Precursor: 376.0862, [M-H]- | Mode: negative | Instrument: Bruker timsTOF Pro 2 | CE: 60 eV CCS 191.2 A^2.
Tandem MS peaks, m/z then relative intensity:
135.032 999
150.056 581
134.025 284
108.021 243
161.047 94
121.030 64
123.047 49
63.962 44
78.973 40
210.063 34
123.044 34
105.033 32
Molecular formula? C18H19NO6S
Which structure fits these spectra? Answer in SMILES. c1(C(=O)O)ccc(CS(=O)(=O)NC2CCOc3c(OC)cccc32)cc1
